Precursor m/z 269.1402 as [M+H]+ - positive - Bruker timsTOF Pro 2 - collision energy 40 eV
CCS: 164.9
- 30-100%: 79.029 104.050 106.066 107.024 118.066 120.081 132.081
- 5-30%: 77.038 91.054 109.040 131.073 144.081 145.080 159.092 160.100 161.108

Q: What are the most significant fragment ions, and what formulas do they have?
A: 120.081 C8H10N+, 118.066 C8H8N+, 107.024 C5H3N2O+, 104.050 C7H6N+, 79.029 C4H3N2+
Q: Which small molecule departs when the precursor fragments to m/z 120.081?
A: C7H7N3O
Q: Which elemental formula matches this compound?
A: C15H16N4O
Q: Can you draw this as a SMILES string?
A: Cc1nc(C#N)c(N2CCN(c3ccccc3)CC2)o1
